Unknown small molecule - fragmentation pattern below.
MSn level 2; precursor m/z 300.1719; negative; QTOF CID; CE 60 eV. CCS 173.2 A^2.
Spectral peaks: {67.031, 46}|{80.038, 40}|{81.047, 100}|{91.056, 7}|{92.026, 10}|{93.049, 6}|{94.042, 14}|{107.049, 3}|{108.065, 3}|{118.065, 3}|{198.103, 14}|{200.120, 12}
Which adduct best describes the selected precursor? [M-H]-. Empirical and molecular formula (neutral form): C17H23N3O2. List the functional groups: carboxylic acid; tertiary amine; benzene ring; imidazole. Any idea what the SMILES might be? CCn1ccnc1CN(CCC(=O)O)Cc1cccc(C)c1.
